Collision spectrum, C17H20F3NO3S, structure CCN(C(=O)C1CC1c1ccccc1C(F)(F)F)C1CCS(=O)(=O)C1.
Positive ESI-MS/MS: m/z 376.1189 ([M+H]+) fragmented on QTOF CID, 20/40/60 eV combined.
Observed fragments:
mass/charge	RelativeIntensity %
376.1198	8
223.0484	3
213.0529	100
195.0422	19
193.0465	63
185.0581	6
173.0412	6
165.0517	19
164.0744	9
164.0437	5
145.0455	12
144.0576	27
127.0548	4
116.0625	6
115.0547	4
CCS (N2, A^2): 179.4
